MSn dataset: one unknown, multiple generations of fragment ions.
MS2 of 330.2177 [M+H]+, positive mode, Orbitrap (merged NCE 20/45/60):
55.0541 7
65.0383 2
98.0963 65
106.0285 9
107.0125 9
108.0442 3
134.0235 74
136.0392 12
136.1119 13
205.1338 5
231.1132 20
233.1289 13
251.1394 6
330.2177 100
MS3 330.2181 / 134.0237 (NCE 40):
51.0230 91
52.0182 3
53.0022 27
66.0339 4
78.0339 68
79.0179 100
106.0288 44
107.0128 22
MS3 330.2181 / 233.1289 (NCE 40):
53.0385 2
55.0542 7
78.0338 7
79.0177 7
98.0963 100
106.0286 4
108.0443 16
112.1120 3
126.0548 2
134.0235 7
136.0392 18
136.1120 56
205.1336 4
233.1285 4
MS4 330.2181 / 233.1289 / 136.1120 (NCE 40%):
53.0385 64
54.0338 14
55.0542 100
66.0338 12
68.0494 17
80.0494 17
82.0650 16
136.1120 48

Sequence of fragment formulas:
C19H28N3O2+, minus C12H24N2 gives C7H4NO2+
C19H28N3O2+, minus C6H11N gives C13H17N2O2+
Assigned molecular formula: C19H27N3O2. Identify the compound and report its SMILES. O=C(c1cncc(C(=O)N2CCCCCC2)c1)N1CCCCCC1.
